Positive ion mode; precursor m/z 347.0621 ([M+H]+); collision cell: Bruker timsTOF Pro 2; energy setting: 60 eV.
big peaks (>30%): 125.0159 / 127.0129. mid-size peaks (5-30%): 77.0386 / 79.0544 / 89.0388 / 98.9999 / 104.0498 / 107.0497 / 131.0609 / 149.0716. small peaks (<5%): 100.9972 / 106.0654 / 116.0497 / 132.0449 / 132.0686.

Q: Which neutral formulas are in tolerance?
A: C17H15ClN2O2S (+1.6 ppm), C8H16F5N2O3PS (+2.5 ppm), C15H20ClO3PS (-3.2 ppm); 121 CHNOPSFCl formulas within 10 ppm
Q: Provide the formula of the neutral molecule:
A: C17H15ClN2O2S
Q: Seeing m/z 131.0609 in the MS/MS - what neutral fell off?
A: C9H9ClO2S
Q: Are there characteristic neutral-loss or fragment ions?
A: 125.0159 = chlorobenzyl, 77.0386 = phenyl
Q: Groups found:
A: benzene ring, aryl chloride
Q: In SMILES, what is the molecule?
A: Clc1cccc(CS(=O)Cc2nc(-c3ccccc3C)no2)c1
Q: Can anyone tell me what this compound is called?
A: 5-{[(3-chlorophenyl)methanesulfinyl]methyl}-3-(2-methylphenyl)-1,2,4-oxadiazole
